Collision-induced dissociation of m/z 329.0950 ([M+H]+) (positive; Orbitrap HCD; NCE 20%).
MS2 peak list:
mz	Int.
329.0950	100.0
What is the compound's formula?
C17H16N2O3S
Precursor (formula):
C17H17N2O3S+
Ring/double-bond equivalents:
11
